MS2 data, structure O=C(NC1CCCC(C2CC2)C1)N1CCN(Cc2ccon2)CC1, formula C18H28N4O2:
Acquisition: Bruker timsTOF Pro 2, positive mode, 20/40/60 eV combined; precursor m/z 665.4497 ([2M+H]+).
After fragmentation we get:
s [above 30% of base peak]: [168.114 333.228]
m [5-30%]: [99.091 125.071 194.095]
